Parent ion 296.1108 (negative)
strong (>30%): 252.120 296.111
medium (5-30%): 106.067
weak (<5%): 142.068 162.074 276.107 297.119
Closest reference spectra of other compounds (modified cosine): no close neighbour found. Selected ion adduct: [M-H]-. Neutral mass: 297.1176. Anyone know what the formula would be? C15H17F2NO3. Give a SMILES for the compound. c1c(NC(=O)C2CCC(F)(F)CC2)ccc(C)c1C(=O)O. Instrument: Bruker timsTOF Pro 2. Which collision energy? 20/40/60 eV combined. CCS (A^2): 177.7.
